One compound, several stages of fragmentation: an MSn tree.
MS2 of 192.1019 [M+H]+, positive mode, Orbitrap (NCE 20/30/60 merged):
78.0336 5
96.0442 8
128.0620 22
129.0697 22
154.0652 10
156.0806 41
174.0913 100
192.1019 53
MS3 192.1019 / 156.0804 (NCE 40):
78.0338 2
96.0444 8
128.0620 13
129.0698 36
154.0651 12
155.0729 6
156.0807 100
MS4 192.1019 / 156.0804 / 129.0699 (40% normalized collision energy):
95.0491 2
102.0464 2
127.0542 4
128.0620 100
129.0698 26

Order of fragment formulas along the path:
C11H14NO2+, minus H4O2 gives C11H10N+, minus CHN gives C10H9+
Q: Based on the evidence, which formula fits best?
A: C11H13NO2
Q: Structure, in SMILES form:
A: O=C(O)c1ccccc1N1CCCC1
